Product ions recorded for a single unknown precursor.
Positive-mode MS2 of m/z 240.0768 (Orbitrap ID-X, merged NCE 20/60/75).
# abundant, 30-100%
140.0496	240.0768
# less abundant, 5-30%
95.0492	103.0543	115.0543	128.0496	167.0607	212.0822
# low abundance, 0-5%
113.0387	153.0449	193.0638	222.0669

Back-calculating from [M+H]+, 240.0768 - 1.0073 yields a neutral mass of 239.0695 Da.
Filtering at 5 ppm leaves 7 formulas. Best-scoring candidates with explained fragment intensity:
C13H9N3O2 +0.2 ppm, 100%
C5H11ClFN7O -1.0 ppm, 47%
C8H12F3N3S -3.7 ppm, 16%
C8H10ClN7 +3.8 ppm, 10%
C10H10FN3O3 -4.6 ppm, 36%
The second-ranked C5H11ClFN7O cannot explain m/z 193.0638, whereas C13H9N3O2 assigns it as C12H7N3+.
Best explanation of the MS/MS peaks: C13H9N3O2 (+0.2 ppm, RDBE 11).
Formulas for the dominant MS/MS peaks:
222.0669 C13H8N3O+, loss of water (H2O)
212.0822 C12H10N3O+, loss of carbon monoxide (CO)
Structural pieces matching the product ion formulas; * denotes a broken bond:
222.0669 *C(=O)c1cnn2c(-c3ccccc3)ccnc12
Best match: O=C(O)c1cnn2c(-c3ccccc3)ccnc12 [C13H9N3O2]
